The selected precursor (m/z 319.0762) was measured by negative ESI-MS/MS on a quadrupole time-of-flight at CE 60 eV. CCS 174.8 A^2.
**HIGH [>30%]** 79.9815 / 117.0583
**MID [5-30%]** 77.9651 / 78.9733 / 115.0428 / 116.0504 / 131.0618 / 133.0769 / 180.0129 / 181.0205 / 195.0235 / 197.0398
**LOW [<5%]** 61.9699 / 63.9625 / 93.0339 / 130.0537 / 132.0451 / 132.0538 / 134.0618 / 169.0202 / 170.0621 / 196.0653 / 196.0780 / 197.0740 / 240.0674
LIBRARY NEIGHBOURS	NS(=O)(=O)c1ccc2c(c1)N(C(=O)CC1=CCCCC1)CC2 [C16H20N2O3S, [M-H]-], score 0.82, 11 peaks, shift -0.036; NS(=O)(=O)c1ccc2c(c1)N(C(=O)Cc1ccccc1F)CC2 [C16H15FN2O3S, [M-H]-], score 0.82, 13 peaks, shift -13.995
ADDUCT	[M-H]-
FORMULA	C15H16N2O4S
PRECURSOR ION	C15H15N2O4S-
FRAGMENTS	181.0205 C8H7NO2S-, 117.0583 C8H7N-, 79.9815 H2NO2S-
GROUPS	amide, sulfonamide, benzene ring, furan
SMILES	c12ccc(S(N)(=O)=O)cc1N(C(=O)c1cc(C)oc1C)CC2
